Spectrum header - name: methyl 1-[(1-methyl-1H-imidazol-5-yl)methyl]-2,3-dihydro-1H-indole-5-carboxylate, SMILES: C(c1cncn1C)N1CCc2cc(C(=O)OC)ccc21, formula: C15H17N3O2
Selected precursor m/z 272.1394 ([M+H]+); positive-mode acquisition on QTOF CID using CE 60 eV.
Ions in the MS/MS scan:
77.040,"2" <C6H5+>
81.046,"4" <C4H5N2+>
83.061,"14" <C4H7N2+>
95.061,"55" <C5H7N2+>
96.069,"14" <C5H8N2+>
103.055,"10" <C8H7+>
129.058,"3" <C9H7N+>
130.066,"100" <C9H8N+>
158.060,"5" <C10H8NO+>
174.056,"7" <C10H8NO2+>
190.085,"4"
